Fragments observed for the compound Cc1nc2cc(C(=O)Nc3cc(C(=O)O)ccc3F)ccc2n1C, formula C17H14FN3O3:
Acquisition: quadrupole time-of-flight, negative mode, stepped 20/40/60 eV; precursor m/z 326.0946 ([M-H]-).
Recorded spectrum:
MAJOR: 282.1057; 326.0940; 267.0812
MODERATE: 130.0533; 247.0744; 306.0888; 110.0408; 262.0992; 129.0452
MINOR: 145.0780; 129.0498
Ion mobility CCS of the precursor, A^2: 170.1
